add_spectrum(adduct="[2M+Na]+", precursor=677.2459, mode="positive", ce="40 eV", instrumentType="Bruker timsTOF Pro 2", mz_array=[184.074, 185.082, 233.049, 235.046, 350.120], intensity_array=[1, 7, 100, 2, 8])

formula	C19H21NO2S
smiles	c1cccc(N(C)C(=O)C(C)S(=O)CC=Cc2ccccc2)c1
